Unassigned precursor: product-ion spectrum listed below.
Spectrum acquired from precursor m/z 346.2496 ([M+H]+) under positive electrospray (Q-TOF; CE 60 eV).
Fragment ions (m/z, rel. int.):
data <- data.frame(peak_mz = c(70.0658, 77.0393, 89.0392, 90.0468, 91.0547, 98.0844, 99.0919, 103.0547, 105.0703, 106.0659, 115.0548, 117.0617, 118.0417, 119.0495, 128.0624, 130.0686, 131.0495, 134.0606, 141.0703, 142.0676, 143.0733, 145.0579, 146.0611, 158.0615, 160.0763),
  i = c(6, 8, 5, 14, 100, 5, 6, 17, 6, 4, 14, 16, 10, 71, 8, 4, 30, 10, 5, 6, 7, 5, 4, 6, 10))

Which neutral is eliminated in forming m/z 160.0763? C10H22N2O
Which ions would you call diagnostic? 91.0547 = benzyl/tropylium, 77.0393 = phenyl
Chemical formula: C20H31N3O2
Determine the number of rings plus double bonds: 7
Inferred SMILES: c1cc(CN2CCN(C)CC2)cc(C(=O)NC2CCCOC2(C)C)c1
